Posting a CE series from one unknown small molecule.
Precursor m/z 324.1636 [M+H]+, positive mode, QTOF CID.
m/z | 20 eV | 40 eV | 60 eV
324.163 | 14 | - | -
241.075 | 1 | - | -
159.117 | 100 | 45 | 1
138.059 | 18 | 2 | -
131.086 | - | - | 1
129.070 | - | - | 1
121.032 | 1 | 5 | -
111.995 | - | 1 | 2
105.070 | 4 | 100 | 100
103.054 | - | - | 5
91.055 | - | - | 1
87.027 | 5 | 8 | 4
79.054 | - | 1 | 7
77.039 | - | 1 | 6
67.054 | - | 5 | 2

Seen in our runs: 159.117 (C12H15+) tops the low-energy scan, 105.070 (C8H9+) tops the high-energy scan.
{"fragments": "159.117 C12H15+, 138.059 C4H12NO2S+, 105.070 C8H9+", "formula": "C17H25NO3S", "name": "N-(3-methanesulfonylpropyl)-1-(3-methylphenyl)cyclopentane-1-carboxamide", "smiles": "C(CNC(=O)C1(c2cccc(C)c2)CCCC1)CS(C)(=O)=O"}
